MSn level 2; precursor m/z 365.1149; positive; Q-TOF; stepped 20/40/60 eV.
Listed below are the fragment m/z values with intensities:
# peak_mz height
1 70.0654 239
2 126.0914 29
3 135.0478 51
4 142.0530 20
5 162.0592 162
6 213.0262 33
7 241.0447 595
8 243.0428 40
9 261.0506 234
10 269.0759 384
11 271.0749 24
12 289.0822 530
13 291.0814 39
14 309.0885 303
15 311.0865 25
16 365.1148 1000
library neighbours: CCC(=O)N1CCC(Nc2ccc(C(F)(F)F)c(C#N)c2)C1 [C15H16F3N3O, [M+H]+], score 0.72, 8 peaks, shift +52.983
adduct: [M+H]+
formula: C15H19F3N2O3S
fragments: 309.0885 C12H16F3N2O2S+; 289.0822 C12H15F2N2O2S+; 269.0759 C12H14FN2O2S+; 261.0506 C10H11F2N2O2S+; 70.0654 C4H8N+
diagnostic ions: 70.0654 = pyrrolinium (proline/pyrrolidine immonium)
smiles: CCC(=O)N1CCC(Nc2ccc(S(C)(=O)=O)cc2C(F)(F)F)C1
name: 1-(3-{[4-methanesulfonyl-2-(trifluoromethyl)phenyl]amino}pyrrolidin-1-yl)propan-1-one
